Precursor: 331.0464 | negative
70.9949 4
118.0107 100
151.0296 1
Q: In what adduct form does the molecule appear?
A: [M-H]-
Q: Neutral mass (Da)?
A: 332.0539
Q: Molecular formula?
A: C14H12ClF3N2O2
Q: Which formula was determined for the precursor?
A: C14H11ClF3N2O2-
Q: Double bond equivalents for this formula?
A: 8
Q: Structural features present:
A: amide, benzene ring, aryl fluoride, aryl chloride
Q: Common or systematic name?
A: 2-chloro-N-{2-[5-(difluoromethyl)-1,2-oxazol-3-yl]propan-2-yl}-4-fluorobenzamide
Q: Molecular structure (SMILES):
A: Fc1ccc(C(=O)NC(C)(C)c2cc(C(F)F)on2)c(Cl)c1
Q: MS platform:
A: Bruker timsTOF Pro 2
Q: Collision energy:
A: 40 eV
Q: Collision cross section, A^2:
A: 169.9
